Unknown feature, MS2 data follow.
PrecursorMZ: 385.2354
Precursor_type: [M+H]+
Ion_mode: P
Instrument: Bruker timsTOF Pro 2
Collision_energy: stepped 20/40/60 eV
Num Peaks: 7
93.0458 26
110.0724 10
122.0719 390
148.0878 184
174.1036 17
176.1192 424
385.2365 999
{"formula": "C20H28N6O2", "smiles": "Cc1ccnc(N2CCC(N3C(=O)NC4CN(C(=O)C5CC5)CCC43)CC2)n1"}
